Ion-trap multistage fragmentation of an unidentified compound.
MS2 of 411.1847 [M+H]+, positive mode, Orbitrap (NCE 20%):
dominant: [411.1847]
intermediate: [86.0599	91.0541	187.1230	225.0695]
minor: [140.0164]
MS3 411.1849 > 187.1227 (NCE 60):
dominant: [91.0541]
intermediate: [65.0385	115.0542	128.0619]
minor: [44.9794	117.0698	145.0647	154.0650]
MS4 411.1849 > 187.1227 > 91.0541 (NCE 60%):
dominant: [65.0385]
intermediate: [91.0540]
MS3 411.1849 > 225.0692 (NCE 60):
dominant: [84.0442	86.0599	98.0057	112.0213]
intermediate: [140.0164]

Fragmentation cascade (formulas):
C22H27N4O2S+ -(C10H12N2O2S)-> C12H15N2+ -(C5H8N2)-> C7H7+
C22H27N4O2S+ -(C12H14N2)-> C10H13N2O2S+
Q: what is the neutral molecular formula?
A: C22H26N4O2S
Q: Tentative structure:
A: Cc1nn(Cc2ccccc2)c(C)c1C1COCCN1C(=O)CCc1cncs1
